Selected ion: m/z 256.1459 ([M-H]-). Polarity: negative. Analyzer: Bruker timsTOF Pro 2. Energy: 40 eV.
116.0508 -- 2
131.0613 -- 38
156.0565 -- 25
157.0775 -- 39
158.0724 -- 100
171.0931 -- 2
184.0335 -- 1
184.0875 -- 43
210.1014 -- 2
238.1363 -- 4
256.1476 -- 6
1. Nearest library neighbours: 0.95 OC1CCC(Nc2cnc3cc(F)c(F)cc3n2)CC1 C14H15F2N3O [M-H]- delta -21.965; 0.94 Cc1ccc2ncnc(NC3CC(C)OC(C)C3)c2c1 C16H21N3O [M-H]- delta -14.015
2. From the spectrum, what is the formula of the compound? C15H19N3O
3. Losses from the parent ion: H2O (water) to 238.1363
4. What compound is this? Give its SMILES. n1cnc(NC2CCC(O)CC2)c2ccc(C)cc12
